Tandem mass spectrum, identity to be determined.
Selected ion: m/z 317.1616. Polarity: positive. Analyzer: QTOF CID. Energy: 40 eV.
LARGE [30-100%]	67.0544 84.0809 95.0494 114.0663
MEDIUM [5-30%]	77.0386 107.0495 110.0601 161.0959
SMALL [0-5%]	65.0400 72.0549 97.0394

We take [M+H]+, so the intact neutral weighs 317.1616 - 1.0073 = 316.1543 Da.
Mass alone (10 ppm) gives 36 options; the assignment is C16H20N4O3, error +2.5 ppm, RDBE 9.
Top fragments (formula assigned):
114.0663 C4H8N3O+, loss of C12H13NO2
107.0495 C7H7O+, loss of C9H14N4O2
95.0494 C6H7O+, loss of C10H14N4O2
84.0809 C5H10N+, loss of C11H11N3O3
67.0544 C5H7+, loss of C11H14N4O3
Substructures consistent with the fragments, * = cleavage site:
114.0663 *NCc1noc(C)n1
107.0495 *C(*)Oc1ccccc1
95.0494 *Oc1ccccc1
84.0809 *NC1CCCC1*
Conclusion: 3-[(5-methyl-1,2,4-oxadiazol-3-yl)methyl]-1-(2-phenoxycyclopentyl)urea, C16H20N4O3, Cc1nc(CNC(=O)NC2CCCC2Oc2ccccc2)no1.
